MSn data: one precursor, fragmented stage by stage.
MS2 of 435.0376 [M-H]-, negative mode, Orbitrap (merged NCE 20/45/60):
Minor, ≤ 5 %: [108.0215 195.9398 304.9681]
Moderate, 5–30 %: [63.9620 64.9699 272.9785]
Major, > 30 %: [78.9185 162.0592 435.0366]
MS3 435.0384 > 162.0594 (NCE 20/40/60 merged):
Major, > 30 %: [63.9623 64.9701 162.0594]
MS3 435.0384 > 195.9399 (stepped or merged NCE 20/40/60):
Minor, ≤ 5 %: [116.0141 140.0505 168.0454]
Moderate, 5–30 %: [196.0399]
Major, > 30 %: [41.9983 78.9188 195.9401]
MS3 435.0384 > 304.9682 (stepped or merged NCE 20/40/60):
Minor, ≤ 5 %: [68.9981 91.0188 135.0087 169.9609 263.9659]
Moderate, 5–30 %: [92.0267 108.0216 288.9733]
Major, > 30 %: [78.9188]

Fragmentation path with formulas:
C19H20BrN2O3S- -(C13H8BrNO)-> C6H12NO2S-
C19H20BrN2O3S- -(C12H17NO2S)-> C7H3BrNO-
From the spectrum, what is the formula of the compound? C19H21BrN2O3S. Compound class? Anilides. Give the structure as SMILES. O=C(Nc1cccc(Br)c1)c1cccc(S(=O)(=O)N2CCCCCC2)c1. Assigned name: AK-7.
